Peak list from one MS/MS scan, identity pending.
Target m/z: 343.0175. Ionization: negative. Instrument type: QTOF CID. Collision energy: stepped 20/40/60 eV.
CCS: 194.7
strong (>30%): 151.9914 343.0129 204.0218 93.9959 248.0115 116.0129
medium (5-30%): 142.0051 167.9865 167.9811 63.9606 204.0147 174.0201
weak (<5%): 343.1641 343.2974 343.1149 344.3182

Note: [M-H]- assumed; M = 343.0175 + 1.0073 = 344.0248 Da.
144 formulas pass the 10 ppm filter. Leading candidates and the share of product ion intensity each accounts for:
C11H12N4O5S2 -0.4 ppm, 99%
C13H9N6O2PS +0.7 ppm, 99%
C9H6F2N8O3S -1.1 ppm, 99%
C14H8F4N2O2S +1.5 ppm, 99%
C13H13ClN2O5S +4.1 ppm, 99%
C13H13ClN2O5S or C11H12N4O5S2? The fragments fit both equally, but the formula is C13H13ClN2O5S (+4.1 ppm, RDBE 8).
Annotated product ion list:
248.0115 C12H7ClNO3-, loss of CH5NO2S
204.0218 C11H7ClNO-, loss of C2H5NO4S
151.9914 C7H3ClNO-, loss of C6H9NO4S
116.0129 C7H2NO-, loss of C6H10ClNO4S
93.9959 CH4NO2S-, loss of C12H8ClNO3
Hit: N-(4-chloro-2-hydroxyphenyl)-2-methyl-5-(methylsulfamoyl)furan-3-carboxamide, C13H13ClN2O5S, CNS(=O)(=O)c1cc(C(=O)Nc2ccc(Cl)cc2O)c(C)o1
